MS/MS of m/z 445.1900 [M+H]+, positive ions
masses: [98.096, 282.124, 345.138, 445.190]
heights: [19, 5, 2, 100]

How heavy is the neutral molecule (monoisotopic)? 444.1831. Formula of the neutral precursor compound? C22H28N4O4S. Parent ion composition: C22H29N4O4S+. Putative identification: 3-[3-(AZEPANE-1-SULFONYL)-4-METHYLPHENYL]-2-ETHYL-4H,5H,6H,7H,8H-PYRAZOLO[1,5-A][1,3]DIAZEPINE-5,8-DIONE. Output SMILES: CCc1nn2c(c1-c1ccc(C)c(S(=O)(=O)N3CCCCCC3)c1)NC(=O)CCC2=O. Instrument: Orbitrap ID-X. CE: NCE 20%.
